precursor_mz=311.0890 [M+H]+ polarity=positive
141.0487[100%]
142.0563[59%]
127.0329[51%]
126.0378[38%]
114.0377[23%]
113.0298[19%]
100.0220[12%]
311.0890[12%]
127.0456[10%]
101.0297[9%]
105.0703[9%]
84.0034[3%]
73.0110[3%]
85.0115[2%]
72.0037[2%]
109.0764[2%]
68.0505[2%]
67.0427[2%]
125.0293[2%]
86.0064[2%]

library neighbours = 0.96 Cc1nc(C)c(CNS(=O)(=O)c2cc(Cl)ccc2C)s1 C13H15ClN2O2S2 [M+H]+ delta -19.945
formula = C14H18N2O2S2
rdbe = 7
groups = sulfonamide; benzene ring; thiazole
smiles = Cc1ccc(C)c(S(=O)(=O)NCc2sc(C)nc2C)c1
instrument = Bruker timsTOF Pro 2
collision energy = 40 eV
ccs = 172.3
